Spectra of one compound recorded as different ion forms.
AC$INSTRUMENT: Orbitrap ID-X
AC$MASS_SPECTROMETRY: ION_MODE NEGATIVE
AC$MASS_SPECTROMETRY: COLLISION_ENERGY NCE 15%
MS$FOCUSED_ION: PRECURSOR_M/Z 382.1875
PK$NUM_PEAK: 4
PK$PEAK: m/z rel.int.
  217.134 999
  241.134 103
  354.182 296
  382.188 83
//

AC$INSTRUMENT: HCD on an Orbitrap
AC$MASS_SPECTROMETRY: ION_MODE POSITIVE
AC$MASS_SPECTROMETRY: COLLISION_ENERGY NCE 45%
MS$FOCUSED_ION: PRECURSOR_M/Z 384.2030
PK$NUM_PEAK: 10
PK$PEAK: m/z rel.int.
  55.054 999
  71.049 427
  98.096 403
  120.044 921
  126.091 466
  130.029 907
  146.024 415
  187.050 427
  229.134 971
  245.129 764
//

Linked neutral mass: 383.1948 from 382.1875 as [M-H]-; 383.1957 from 384.2030 as [M+H]+
Predicted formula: C20H25N5O3. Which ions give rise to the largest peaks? from the [M-H]- precursor, 217.134 C13H17N2O-. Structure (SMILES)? C1COCC1n1cc(C(=O)Nc2ccc(C(=O)N3CCCCCC3)cc2)nn1.
